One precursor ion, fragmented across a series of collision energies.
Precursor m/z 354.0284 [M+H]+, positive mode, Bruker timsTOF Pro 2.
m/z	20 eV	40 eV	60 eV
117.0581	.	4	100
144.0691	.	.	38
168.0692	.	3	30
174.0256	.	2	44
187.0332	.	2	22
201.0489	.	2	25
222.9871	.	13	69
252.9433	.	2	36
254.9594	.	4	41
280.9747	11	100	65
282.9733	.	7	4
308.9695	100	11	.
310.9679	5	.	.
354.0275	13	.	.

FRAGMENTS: 308.9695 C12H10BrN2OS+; 280.9747 C11H10BrN2S+; 254.9594 C9H8BrN2S+; 252.9433 C9H6BrN2S+; 222.9871 C9H8BrN2+; 201.0489 C11H9N2S+; 174.0256 C9H6N2S+; 144.0691 C9H8N2+
FORMULA: C14H16BrN3OS
SMILES: CN(C)C(=O)C(C)Sc1nccn1-c1ccc(Br)cc1
